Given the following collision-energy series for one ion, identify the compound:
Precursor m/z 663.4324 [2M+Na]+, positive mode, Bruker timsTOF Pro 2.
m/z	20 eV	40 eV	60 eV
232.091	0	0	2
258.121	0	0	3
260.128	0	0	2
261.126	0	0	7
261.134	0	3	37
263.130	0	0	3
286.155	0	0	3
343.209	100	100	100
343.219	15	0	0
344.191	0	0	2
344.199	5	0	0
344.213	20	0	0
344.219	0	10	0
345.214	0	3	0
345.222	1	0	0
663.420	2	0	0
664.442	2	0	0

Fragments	261.134 C13H17N4O2+
Formula	C17H28N4O2
Smiles	C1CCC(n2c(=O)c(NC(=O)C3CCN(C)C3)c(C)n2C)CC1
